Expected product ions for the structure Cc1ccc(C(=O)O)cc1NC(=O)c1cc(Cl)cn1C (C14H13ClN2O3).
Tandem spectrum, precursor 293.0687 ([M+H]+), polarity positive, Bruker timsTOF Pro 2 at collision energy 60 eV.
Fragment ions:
#m/z;RA;Annotation
77.039;68.2;C6H5+
78.034;66.2;C5H4N+
81.058;74.4;C5H7N+
87.000;61.4;
107.050;46.4;C7H7O+
114.011;57.6;C5H5ClN+
142.006;100.0;C6H5ClNO+
